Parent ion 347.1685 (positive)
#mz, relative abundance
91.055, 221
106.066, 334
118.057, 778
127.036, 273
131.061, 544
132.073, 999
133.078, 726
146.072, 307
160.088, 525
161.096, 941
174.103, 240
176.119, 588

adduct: [M+H]+
formula: C18H20F2N4O
name: 2-(2,5-difluorophenyl)-1-{2-[6-(dimethylamino)pyridazin-3-yl]pyrrolidin-1-yl}ethan-1-one
smiles: CN(C)c1ccc(C2CCCN2C(=O)Cc2cc(F)ccc2F)nn1
instrument: Bruker timsTOF Pro 2
collision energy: 60 eV
ccs: 179.1
